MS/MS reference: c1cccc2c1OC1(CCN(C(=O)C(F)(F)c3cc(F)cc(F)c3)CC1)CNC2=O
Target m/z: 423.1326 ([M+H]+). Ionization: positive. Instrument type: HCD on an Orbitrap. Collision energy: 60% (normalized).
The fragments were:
TALL:
121.028 [C7H5O2+]
MEDIUM:
163.017 [C7H3F4+], 65.038 [C5H5+], 96.081 [C6H10N+]
SHORT:
93.033 [C6H5O+], 111.044 [C6H7O2+], 79.054 [C6H7+], 238.084 [C13H11F3N+]
